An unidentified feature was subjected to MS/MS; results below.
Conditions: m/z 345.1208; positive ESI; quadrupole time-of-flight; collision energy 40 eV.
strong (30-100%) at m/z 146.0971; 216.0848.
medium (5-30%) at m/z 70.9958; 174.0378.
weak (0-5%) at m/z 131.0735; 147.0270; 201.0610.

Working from [M+H]+: M = 345.1208 - 1.0073 = 344.1135 Da.
Taking C17H20N4S2 from the 79 candidates at 10 ppm (+1.7 ppm error, RDBE 10).
Explaining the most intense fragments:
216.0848 C13H14NS+, loss of C4H7N3S
201.0610 C12H11NS+, loss of C5H10N3S
174.0378 C10H8NS+, loss of C7H13N3S
The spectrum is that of 3,4-dimethyl-5-[({2-[4-(propan-2-yl)phenyl]-1,3-thiazol-4-yl}methyl)sulfanyl]-4H-1,2,4-triazole, C17H20N4S2, SMILES Cc1nnc(SCc2csc(-c3ccc(C(C)C)cc3)n2)n1C.
Isomers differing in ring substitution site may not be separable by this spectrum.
